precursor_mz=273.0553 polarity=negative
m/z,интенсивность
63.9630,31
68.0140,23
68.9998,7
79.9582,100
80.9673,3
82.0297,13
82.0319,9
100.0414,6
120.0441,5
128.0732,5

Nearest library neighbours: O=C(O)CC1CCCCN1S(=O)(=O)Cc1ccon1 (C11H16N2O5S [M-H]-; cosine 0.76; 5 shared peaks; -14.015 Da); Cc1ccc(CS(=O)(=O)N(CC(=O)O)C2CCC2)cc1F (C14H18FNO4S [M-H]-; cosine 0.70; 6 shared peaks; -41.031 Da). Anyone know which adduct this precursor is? [M-H]-. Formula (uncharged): C10H14N2O5S. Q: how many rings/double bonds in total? 5. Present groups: carboxylic acid; sulfonamide. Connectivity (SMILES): O=C(O)CN(C1CCC1)S(=O)(=O)Cc1ccon1. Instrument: Bruker timsTOF Pro 2. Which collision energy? 60 eV. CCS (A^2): 156.1.
